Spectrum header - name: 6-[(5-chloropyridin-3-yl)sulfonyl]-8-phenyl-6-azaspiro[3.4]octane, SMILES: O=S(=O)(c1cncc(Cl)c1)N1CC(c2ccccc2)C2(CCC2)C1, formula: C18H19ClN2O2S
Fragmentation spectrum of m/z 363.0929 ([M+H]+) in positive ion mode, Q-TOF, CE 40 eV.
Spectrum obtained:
S above 30% of base peak | 114.0110 [C5H5ClN+] / 186.1281 [C13H16N+]
M 5-30% | 91.0549 [C7H7+] / 108.0814 [C7H10N+] / 113.0031 / 129.0701 [C10H9+] / 130.0061 / 141.0702 [C11H9+] / 143.0850 [C11H11+] / 169.1015 [C13H13+] / 177.9728 [C5H5ClNO2S+]
W below 5% | 87.0005 / 95.0737 [C6H9N+] / 102.0115 / 104.0500 / 128.0627 [C10H8+] / 128.9981 / 154.0786 [C12H10+] / 157.1016 [C12H13+] / 158.0980 [C11H12N+]
